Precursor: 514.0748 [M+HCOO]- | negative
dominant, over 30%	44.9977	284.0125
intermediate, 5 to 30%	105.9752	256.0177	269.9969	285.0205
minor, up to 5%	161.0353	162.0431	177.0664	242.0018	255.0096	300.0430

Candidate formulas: C22H19N3O5S2 (0.0 ppm), C19H17F2N3O7S (+2.3 ppm), C17H19F4N3O4S2 (+2.7 ppm), C22H22ClF2NO2S2 (+3.7 ppm), C21H16ClN5O6 (-4.9 ppm); 189 CHNOPSFCl formulas within 5 ppm. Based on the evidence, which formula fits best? C22H19N3O5S2. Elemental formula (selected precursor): C23H20N3O7S2-. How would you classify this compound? Benzimidazoles. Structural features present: sulfone, methoxy, nitrile, benzene ring, thiophene, imidazole. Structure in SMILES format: c1(COc2cc(-n3cnc4cc(OC)c(OC)cc43)sc2C#N)ccccc1S(C)(=O)=O. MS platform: Orbitrap ID-X. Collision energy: NCE 60%.
